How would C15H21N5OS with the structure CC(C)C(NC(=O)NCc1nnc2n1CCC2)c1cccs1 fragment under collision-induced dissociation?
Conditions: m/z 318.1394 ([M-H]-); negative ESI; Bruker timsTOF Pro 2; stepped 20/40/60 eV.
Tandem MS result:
mass=82.995; rel=16; id=C4H3S-
mass=108.057; rel=10; id=C5H6N3-
mass=135.068; rel=22; id=C6H7N4-
mass=154.070; rel=55; id=C8H12NS-
mass=163.061; rel=15; id=C7H7N4O-
mass=234.136; rel=49; id=C11H16N5O-
mass=275.087; rel=9; id=C12H13N5OS-
mass=318.140; rel=100; id=C15H20N5OS-
Ion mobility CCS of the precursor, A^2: 175.3
